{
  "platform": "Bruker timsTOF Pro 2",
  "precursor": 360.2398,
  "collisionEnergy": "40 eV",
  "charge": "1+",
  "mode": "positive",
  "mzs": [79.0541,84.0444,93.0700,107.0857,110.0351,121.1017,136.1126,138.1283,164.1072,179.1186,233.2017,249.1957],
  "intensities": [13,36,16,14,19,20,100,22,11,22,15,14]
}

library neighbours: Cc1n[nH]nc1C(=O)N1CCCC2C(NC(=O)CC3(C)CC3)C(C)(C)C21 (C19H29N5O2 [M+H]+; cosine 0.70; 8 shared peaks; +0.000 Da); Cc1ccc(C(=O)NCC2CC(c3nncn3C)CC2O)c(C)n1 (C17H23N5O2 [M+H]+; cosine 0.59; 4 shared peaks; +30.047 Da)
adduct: [M+H]+
formula: C19H29N5O2
fragments: 138.1283 C9H16N+, 136.1126 C9H14N+, 84.0444 C4H6NO+
name: N-[8-(5-methyl-2H-1,2,3-triazole-4-carbonyl)-8-azaspiro[4.5]decan-1-yl]-2-(2-methylcyclopropyl)acetamide
smiles: Cc1n[nH]nc1C(=O)N1CCC2(CCCC2NC(=O)CC2CC2C)CC1
